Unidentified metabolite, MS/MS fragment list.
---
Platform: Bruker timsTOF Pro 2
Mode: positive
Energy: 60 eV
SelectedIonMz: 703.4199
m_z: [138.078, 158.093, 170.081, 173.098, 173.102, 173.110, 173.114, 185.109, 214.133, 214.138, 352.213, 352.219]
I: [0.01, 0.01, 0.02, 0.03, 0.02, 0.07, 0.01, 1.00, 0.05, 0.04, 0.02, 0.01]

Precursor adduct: [2M+H]+
Anyone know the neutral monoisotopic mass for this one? 351.2059
Ion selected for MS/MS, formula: C40H51N10O2+
Molecular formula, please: C20H25N5O
Deduced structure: Cc1nn(-c2ccccc2)c(C)c1CNCC1CCOC1c1cn[nH]c1
